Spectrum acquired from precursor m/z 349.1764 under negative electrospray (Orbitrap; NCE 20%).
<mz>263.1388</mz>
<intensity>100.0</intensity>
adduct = [M-H]-
candidate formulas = C13H27ClN6O3 (+1.0 ppm), C18H26N2O5 (-1.4 ppm), C12H27N6O4P (+1.5 ppm), C24H24F2 (-2.7 ppm); 19 CHNOPSFCl formulas within 5 ppm
formula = C18H26N2O5
smiles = COC(=O)CCNC(=O)C(CC(C)C)NC(=O)c1ccc(OC)cc1
